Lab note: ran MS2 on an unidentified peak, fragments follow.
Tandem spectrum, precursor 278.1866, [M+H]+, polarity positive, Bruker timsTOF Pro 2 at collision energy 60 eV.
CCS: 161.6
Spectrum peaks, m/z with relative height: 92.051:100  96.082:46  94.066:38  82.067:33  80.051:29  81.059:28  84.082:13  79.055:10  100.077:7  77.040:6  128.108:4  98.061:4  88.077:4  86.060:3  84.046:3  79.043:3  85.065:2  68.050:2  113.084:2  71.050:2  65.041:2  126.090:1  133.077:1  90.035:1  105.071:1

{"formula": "C15H23N3O2", "smiles": "COC1CC(CN(C)C(=O)c2ncccc2C)N(C)C1", "name": "N-{[(2S,4S)-4-methoxy-1-methylpyrrolidin-2-yl]methyl}-N,3-dimethylpyridine-2-carboxamide"}
